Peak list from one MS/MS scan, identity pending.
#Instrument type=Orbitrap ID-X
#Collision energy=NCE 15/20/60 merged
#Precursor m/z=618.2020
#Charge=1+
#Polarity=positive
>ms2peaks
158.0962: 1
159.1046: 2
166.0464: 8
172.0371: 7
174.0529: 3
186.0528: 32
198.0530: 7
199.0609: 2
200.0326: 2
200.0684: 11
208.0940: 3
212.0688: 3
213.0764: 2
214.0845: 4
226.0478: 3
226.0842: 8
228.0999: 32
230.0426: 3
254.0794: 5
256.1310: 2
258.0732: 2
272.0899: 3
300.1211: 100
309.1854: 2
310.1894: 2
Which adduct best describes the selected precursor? [M+NH4]+. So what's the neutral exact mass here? 600.1671. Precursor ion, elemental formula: C26H29F9N3O4+. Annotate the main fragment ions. 300.1211 C15H17F3NO2+; 228.0999 C12H13F3N+; 226.0842 C12H11F3N+; 200.0684 C10H9F3N+; 198.0530 C10H7F3N+; 186.0528 C9H7F3N+; 172.0371 C8H5F3N+; 166.0464 C9H6F2N+. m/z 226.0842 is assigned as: C12H11F3N+. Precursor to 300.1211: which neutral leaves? C11H12F6N2O2. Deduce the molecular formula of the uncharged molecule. C26H25F9N2O4. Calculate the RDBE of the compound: 11. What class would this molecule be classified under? Quinolines and derivatives / Hydroquinolines. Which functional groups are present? methoxy, carbamate, benzene ring, trifluoromethyl. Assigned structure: CCOC(=O)N1c2ccc(C(F)(F)F)cc2C(N(Cc2cc(C(F)(F)F)cc(C(F)(F)F)c2)C(=O)OC)CC1CC. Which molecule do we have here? Torcetrapib.
